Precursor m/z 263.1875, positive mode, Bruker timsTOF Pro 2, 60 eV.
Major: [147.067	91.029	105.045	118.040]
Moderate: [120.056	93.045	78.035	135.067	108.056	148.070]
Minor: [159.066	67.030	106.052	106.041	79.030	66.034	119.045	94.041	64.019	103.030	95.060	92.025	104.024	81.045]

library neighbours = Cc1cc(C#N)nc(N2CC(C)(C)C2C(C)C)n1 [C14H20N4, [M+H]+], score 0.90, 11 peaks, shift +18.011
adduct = [M+H]+
formula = C14H22N4O
fragments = 147.067 C7H7N4+, 120.056 C6H6N3+, 118.040 C6H4N3+, 93.045 C5H5N2+, 91.029 C5H3N2+
rdbe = 6
smiles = Cc1cc(C#N)nc(N(CCCO)CC(C)(C)C)n1
